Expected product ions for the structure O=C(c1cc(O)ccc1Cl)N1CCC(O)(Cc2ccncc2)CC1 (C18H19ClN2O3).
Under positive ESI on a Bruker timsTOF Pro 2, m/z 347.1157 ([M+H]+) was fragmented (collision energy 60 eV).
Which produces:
94.0656 100 C6H8N+
154.9903 47 C7H4ClO2+
126.9950 24 C6H4ClO+
99.0000 19 C5H4Cl+
93.0577 15 C6H7N+
78.0344 7 C5H4N+
72.9845 3
79.0419 3 C5H5N+
92.0502 3 C6H6N+
129.0104 2 C6H6ClO+
77.0392 2 C6H5+
